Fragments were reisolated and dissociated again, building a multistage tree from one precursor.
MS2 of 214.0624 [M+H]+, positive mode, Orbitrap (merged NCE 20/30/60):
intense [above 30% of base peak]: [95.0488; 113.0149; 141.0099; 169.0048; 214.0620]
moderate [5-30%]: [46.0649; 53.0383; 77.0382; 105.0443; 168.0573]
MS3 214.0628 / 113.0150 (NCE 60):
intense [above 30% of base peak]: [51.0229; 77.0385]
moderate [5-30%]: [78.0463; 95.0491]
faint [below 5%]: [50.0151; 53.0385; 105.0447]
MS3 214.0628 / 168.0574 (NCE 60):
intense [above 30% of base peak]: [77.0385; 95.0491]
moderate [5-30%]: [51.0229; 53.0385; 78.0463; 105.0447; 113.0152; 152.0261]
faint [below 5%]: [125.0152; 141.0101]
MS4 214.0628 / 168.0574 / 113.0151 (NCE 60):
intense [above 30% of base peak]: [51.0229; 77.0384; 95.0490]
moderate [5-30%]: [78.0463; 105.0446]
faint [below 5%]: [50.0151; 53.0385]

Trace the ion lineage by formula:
C10H13ClNO2+, minus C4H7NO2 gives C6H6Cl+
C10H13ClNO2+, minus CH2O2 gives C9H11ClN+, minus C3H5N gives C6H6Cl+
formula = C10H12ClNO2
smiles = CN(C)C(C(=O)O)c1ccc(Cl)cc1
